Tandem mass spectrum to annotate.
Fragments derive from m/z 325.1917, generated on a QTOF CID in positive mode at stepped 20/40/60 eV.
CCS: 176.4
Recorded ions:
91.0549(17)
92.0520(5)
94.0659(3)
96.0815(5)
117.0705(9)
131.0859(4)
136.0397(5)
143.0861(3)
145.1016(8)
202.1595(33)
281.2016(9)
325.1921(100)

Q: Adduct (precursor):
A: [M+H]+
Q: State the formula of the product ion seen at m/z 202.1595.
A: C14H20N+
Q: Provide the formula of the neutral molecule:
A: C20H24N2O2
Q: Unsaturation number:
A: 10
Q: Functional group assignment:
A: carboxylic acid; tertiary amine; benzene ring; pyridine; pyrrolidine
Q: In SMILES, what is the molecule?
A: c1ccc(C(=O)O)c(CN2CCC(C)(CCc3ccccc3)C2)n1
